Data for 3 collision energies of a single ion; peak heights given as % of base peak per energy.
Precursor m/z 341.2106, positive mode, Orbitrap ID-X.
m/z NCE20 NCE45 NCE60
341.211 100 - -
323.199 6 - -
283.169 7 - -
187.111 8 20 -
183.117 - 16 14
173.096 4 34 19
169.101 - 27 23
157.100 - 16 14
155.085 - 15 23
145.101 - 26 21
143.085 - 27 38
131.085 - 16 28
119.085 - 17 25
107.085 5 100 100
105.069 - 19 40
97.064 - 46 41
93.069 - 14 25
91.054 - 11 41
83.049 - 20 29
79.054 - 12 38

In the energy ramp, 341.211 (C22H29O3+) starts as the base peak and 107.085 (C8H11+) ends as it.
Adduct: [M+H-H2O]+
Fragments: 187.111 C13H15O+; 183.117 C14H15+; 173.096 C12H13O+; 169.101 C13H13+; 157.100 C12H13+; 155.085 C12H11+; 145.101 C11H13+; 143.085 C11H11+
Formula: C22H30O4
Class: Steroids and steroid derivatives / Androstane steroids
Smiles: CC12CCC(=O)C=C1C=CC1C2CCC2(C)C1CCC2(O)CCC(=O)O
Name: Canrenoic acid
